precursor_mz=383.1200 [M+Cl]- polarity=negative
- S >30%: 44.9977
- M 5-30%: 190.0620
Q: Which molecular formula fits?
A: C18H24N2O3S
Q: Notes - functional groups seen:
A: alcohol, urea, benzene ring, thiophene
Q: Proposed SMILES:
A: C(CO)OC(CNC(=O)NCCCc1ccccc1)c1cccs1
Q: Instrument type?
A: Orbitrap ID-X
Q: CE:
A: NCE 20%
